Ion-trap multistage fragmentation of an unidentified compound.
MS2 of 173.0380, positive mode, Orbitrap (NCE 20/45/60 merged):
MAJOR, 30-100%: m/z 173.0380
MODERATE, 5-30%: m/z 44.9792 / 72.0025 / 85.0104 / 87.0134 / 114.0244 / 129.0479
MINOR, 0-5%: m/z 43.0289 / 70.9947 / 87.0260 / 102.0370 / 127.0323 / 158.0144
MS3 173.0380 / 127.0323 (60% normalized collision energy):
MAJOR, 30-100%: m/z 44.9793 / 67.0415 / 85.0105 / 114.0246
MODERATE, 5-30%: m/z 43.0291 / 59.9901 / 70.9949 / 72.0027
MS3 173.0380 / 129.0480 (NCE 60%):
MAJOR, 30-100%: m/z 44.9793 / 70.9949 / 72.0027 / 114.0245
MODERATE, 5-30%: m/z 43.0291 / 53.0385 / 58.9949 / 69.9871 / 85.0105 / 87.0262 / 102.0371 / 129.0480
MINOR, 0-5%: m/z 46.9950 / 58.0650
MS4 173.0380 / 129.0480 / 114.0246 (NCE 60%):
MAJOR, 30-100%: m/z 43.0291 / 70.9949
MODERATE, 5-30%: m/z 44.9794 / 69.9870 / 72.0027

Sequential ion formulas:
C6H9N2O2S+, minus CH2O2 gives C5H7N2S+
C6H9N2O2S+, minus CO2 gives C5H9N2S+, minus CH3 gives C4H6N2S+
1. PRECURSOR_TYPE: [M+H]+
2. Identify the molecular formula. C6H8N2O2S
3. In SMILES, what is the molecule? CCc1nc(N)sc1C(=O)O
